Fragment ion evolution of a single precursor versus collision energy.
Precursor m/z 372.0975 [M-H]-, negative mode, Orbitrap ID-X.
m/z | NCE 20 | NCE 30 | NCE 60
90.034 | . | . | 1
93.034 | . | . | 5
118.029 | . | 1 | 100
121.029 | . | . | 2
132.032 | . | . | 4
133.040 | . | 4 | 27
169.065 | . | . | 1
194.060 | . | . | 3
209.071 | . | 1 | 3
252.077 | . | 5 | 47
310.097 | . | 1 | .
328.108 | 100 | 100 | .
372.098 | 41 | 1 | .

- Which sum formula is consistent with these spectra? C21H15N3O4
- Class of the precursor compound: Triazoles
- Title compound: Deferasirox
- What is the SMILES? O=C(O)c1ccc(-n2nc(-c3ccccc3O)nc2-c2ccccc2O)cc1
